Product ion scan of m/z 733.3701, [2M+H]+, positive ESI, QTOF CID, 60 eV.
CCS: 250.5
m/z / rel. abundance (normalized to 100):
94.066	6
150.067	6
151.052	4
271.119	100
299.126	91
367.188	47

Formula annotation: C19H22N6O2
Elemental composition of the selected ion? C38H45N12O4+
Major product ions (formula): 367.188 C19H23N6O2+; 299.126 C14H15N6O2+; 150.067 C7H8N3O+
Any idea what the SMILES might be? Cn1ccc(-c2noc(C3CCc4nnn(C5CCCC5)c4C3)n2)cc1=O
